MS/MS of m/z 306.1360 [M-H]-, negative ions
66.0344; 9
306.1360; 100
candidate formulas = C17H17N5O (-0.1 ppm), C14H18FN5O2 (-3.8 ppm), C16H21NO5 (+4.2 ppm); 12 CHNOPSFCl formulas within 5 ppm
formula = C17H17N5O
fragments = 66.0344 C4H4N-
smiles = N(c1cccc(C(=O)NCCn2cccc2)c1)c1ncccn1
instrument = Orbitrap ID-X
collision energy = NCE 20%
